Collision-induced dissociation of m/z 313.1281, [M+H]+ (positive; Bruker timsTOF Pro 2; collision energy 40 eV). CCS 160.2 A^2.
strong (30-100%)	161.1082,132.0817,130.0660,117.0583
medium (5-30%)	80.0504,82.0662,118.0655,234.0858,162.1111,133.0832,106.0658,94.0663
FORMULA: C14H15F3N4O
PRECURSOR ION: C14H16F3N4O+
FRAGMENTS: 234.0858 C9H11F3N3O+, 82.0662 C5H8N+
GROUPS: tertiary amine, pyridine, pyrrolidine, trifluoromethyl
SMILES: FC(F)(F)Cc1noc(CN2CCCC2c2cccnc2)n1
